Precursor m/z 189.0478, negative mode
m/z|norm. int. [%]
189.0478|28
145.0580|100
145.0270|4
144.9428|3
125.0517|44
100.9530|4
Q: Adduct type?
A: [M-H]-
Q: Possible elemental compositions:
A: C12H11Cl (+0.8 ppm), C7H8F2N2O2 (-1.6 ppm), C8H12FO2P (-4.3 ppm); 4 CHNOPSFCl formulas within 5 ppm
Q: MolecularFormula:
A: C7H8F2N2O2
Q: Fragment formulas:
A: 145.0580 C6H7F2N2-, 125.0517 C6H6FN2-
Q: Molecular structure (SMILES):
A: Cc1cc(C(F)F)nn1CC(=O)O
Q: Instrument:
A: Orbitrap ID-X
Q: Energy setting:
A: NCE 15
